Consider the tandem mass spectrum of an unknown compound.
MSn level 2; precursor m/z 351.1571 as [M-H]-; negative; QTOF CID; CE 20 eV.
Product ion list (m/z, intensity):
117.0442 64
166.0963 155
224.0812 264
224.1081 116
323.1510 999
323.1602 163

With [M-H]- as the ion type, we get M = 351.1571 + 1.0073 = 352.1644.
Within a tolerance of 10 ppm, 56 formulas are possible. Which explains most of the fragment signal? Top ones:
C10H24N8O4S +0.7 ppm, 96%
C18H20N6O2 -1.1 ppm, 100%
C13H20F4N6O +2.6 ppm, 100%
C12H25ClN6O4 +5.1 ppm, 96%
C18H25FN2O2S +6.5 ppm, 100%
Result: C18H20N6O2 (-1.1 ppm, RDBE 12). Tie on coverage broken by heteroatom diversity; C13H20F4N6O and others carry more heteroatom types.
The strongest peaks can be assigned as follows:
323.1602 C17H19N6O-, loss of carbon monoxide (CO)
224.0812 C13H10N3O-, loss of C5H9N3O
117.0442 C7H5N2-, loss of C11H14N4O2
Annotation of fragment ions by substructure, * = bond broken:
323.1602 *C1CC(c2ncc[nH]2)N(C(=O)c2cn(-c3ccccc3C)nn2)C1
Identified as COC1CC(c2ncc[nH]2)N(C(=O)c2cn(-c3ccccc3C)nn2)C1 (molecular formula C18H20N6O2).
